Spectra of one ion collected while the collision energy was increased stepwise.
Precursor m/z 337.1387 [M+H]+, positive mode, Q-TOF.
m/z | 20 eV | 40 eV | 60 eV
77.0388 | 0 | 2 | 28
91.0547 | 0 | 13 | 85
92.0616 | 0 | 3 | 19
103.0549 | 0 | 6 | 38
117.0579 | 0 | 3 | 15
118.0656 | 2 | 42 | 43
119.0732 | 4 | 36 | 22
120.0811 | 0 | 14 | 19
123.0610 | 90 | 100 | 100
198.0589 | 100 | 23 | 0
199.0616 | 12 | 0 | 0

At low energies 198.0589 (C9H12NO2S+) dominates the spectrum; 123.0610 (C8H8F+) does so at high energies.
FRAGMENTS	198.0589 C9H12NO2S+; 123.0610 C8H8F+; 120.0811 C8H10N+; 119.0732 C8H9N+; 118.0656 C8H8N+; 91.0547 C7H7+; 77.0388 C6H5+
FORMULA	C17H21FN2O2S
SMILES	c1cc(F)cc(C)c1CNC(C)c1cccc(NS(C)(=O)=O)c1
